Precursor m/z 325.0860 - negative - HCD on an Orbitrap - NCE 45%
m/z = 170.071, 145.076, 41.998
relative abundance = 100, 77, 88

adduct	[M-H]-
neutral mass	326.0934
candidate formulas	C17H15ClN4O (-0.5 ppm), C8H16F5N4O2P (+0.5 ppm), C10H14F4N6S (-1.2 ppm), C16H19ClO5 (+3.6 ppm); 37 CHNOPSFCl formulas within 5 ppm
formula	C17H15ClN4O
diagnostic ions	41.998 = cyanate
smiles	Cc1ccn2c(C(=O)NN=Cc3ccc(Cl)cc3)c(C)nc2c1
